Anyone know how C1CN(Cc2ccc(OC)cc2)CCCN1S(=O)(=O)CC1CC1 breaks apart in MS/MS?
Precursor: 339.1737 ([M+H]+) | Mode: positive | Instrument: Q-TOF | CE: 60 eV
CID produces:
m/z|Int.|ion
121.0656|1.00|C8H9O+
77.0392|0.16|C6H5+
91.0547|0.14|C7H7+
78.0470|0.11|C6H6+
106.0418|0.04|C7H6O+
